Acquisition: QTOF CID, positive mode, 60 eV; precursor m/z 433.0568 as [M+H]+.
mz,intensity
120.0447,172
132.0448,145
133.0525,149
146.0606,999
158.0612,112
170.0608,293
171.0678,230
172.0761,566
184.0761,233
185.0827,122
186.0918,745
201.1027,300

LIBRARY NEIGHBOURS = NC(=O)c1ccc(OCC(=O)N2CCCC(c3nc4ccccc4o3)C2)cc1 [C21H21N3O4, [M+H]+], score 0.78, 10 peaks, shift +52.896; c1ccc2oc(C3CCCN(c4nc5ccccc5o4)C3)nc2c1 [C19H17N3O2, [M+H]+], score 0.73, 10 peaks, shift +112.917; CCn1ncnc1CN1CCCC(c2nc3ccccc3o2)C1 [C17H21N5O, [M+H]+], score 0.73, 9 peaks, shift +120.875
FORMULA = C20H18BrFN2O3
PRECURSOR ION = C20H19BrFN2O3+
FRAGMENTS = 201.1027 C12H13N2O+; 186.0918 C12H12NO+; 184.0761 C12H10NO+; 172.0761 C11H10NO+; 171.0678 C11H9NO+; 133.0525 C8H7NO+; 132.0448 C8H6NO+; 120.0447 C7H6NO+
SMILES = O=C(COc1ccc(Br)cc1F)N1CCCC(c2nc3ccccc3o2)C1
